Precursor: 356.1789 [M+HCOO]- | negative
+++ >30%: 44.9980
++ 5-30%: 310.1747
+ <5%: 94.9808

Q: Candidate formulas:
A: C16H23F2N3O (-0.7 ppm), C11H29N5OS2 (-2.1 ppm), C13H30ClN3OS (+2.8 ppm), C19H22FN3 (+3.0 ppm), C9H20F3N9 (+4.2 ppm); 10 CHNOPSFCl formulas within 5 ppm
Q: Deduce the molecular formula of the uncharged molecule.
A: C16H23F2N3O
Q: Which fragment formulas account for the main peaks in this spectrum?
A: 310.1747 C16H22F2N3O-
Q: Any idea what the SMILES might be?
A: Cc1cc(C(F)F)nn1CC(=O)NC(C)C1CC2CCC1C2
Q: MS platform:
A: Orbitrap ID-X
Q: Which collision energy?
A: NCE 20%
